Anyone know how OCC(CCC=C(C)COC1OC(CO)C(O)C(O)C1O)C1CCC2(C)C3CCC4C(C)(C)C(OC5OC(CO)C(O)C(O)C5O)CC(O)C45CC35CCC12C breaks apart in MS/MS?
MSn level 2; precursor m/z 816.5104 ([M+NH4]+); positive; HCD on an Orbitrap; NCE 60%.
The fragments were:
mz,intensity
67.054,47
79.054,38
81.070,69
85.028,35
91.054,55
93.070,79
95.085,100
105.070,80
107.085,81
109.101,48
119.085,83
121.101,44
131.085,41
133.101,54
145.101,73
147.117,42
157.101,27
159.117,52
161.132,30
173.133,35
